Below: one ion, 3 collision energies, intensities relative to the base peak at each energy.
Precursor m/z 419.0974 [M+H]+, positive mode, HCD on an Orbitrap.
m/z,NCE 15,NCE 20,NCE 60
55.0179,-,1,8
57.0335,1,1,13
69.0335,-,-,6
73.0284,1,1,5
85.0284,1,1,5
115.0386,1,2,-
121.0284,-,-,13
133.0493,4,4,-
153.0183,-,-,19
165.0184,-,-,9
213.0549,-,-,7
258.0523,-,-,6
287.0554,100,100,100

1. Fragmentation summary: 287.0554 C15H11O6+, 153.0183 C7H5O4+, 57.0335 C3H5O+
2. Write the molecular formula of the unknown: C20H18O10
3. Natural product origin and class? Shikimates and Phenylpropanoids / Flavonoids
4. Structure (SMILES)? O=c1c(OC2OC(CO)C(O)C2O)c(-c2ccc(O)cc2)oc2cc(O)cc(O)c12
5. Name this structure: Juglanin
6. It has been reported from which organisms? Rosa gallica, Polygonum aviculare and others
